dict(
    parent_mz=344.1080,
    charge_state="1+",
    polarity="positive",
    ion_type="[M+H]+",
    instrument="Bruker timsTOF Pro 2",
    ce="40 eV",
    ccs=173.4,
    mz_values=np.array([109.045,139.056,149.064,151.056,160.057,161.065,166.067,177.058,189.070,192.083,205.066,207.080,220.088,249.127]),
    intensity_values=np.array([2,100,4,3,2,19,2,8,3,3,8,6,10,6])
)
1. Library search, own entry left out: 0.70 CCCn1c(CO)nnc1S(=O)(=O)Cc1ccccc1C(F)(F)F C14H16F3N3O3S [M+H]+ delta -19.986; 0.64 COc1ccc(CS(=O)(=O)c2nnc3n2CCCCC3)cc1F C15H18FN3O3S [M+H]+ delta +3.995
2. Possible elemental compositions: C14H18FN3O4S (+1.5 ppm), C17H17F4NS (-3.1 ppm), C14H21N3O3S2 (-5.0 ppm), C20H13F4N (+6.7 ppm); 77 CHNOPSFCl formulas within 10 ppm
3. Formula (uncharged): C14H18FN3O4S
4. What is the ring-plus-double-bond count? 7
5. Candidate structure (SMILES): CCCn1c(CO)nnc1S(=O)(=O)Cc1ccc(OC)c(F)c1
